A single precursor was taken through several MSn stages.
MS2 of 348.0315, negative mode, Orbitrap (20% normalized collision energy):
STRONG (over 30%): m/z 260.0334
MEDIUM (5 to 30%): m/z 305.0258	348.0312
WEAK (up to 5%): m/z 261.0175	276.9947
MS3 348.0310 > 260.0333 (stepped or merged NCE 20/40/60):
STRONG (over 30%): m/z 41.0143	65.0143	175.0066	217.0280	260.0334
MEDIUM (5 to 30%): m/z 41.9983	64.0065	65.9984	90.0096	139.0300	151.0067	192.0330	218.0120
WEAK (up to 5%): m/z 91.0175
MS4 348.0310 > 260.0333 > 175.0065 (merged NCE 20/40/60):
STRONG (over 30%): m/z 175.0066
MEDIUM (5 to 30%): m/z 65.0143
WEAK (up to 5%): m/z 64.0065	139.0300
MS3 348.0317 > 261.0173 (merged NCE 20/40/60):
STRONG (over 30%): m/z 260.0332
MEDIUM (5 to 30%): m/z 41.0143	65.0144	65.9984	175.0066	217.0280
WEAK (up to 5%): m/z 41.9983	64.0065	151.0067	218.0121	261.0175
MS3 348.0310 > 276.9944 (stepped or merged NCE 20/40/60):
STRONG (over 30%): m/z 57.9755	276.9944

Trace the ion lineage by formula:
C14H11ClN5O2S- -(C3H5NO)-> C11H6ClN4OS-
1. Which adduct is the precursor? [M-H]-
2. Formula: C14H12ClN5O2S
3. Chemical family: Pyrazoles
4. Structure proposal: CC(Sc1nc2c(cnn2-c2cccc(Cl)c2)c(=O)[nH]1)C(N)=O
5. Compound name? HS38
